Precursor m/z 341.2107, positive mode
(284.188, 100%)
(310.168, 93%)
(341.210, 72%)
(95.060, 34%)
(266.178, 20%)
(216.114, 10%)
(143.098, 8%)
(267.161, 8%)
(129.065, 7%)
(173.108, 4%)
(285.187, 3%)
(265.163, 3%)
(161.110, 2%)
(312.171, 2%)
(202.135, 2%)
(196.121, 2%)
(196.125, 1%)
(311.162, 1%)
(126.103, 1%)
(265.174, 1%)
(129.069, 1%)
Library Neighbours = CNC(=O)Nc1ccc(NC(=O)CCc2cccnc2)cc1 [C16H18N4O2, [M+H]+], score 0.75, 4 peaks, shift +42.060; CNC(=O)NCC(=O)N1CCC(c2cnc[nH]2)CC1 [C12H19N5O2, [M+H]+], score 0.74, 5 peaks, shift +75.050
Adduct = [M+H]+
Formula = C15H25FN6O2
Fragments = 310.168 C14H21FN5O2+, 284.188 C13H23FN5O+, 95.060 C5H7N2+
Neutral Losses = CH5N (methylamine) to 310.168
Rdbe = 6
Smiles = CNC(=O)NCCC(=O)NCC1CC(F)CN1Cc1ccnn1C
Instrument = Bruker timsTOF Pro 2
Collision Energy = 20 eV
Ccs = 176.2
